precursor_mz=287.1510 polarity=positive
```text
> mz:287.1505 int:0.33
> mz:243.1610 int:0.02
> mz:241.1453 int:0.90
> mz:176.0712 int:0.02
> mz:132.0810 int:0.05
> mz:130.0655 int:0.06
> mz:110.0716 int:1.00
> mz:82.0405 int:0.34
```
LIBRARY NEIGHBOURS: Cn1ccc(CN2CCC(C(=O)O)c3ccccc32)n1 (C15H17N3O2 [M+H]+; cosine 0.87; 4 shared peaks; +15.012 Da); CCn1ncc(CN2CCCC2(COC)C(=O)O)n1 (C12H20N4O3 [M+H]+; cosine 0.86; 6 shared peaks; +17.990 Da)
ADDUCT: [M+H]+
NEUTRAL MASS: 286.1430
FORMULA: C15H18N4O2
FRAGMENTS: 241.1453 C14H17N4+, 132.0810 C9H10N+, 130.0655 C9H8N+, 110.0716 C5H8N3+, 82.0405 C3H4N3+
SMILES: c1cccc2c1CCN(Cc1cn(CC)nn1)C2C(=O)O
INSTRUMENT: Bruker timsTOF Pro 2
COLLISION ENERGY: stepped 20/40/60 eV
